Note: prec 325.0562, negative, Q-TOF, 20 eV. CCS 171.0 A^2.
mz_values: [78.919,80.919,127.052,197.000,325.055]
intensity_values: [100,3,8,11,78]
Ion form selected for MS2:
[M-H]-
Monoisotopic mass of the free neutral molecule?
326.0630
What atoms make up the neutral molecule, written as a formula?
C14H19BrN2O2
Main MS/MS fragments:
127.052 C5H7N2O2-; 78.919 Br-
Is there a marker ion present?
78.919 = bromide
Structural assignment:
CC(C)(C(=O)NCCCC(N)=O)c1ccc(Br)cc1
